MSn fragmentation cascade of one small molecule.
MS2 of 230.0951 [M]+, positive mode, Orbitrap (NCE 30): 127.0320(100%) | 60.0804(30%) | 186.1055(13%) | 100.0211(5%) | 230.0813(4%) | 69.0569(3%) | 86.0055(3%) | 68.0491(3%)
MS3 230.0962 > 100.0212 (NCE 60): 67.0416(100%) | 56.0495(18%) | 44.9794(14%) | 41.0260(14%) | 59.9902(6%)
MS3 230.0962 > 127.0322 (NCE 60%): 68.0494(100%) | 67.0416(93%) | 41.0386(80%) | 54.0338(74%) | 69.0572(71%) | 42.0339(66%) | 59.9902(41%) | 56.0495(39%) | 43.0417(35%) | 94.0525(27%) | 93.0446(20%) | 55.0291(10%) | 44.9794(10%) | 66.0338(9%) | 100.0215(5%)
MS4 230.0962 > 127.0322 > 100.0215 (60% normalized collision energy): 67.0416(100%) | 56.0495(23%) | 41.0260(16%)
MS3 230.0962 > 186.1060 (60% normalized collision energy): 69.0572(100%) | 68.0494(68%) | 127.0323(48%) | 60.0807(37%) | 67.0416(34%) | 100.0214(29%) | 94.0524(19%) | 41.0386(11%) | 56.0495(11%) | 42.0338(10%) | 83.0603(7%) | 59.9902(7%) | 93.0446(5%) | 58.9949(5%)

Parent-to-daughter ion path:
C9H16N3O2S+ -(C4H9NO2)-> C5H7N2S+ -(CHN)-> C4H6NS+
C9H16N3O2S+ -(CO2)-> C8H16N3S+
FORMULA: C9H16N3O2S+
CLASS: Amino acids, peptides, and analogues
NP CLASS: Alkaloids / Histidine alkaloids
SMILES: C[N+](C)(C)C(Cc1c[nH]c(=S)[nH]1)C(=O)O
NAME: trimethyl-[(2S)-1-oxidanyl-1-oxidanylidene-3-(2-sulfanylidene-1,3-dihydroimidazol-4-yl)propan-2-yl]azanium
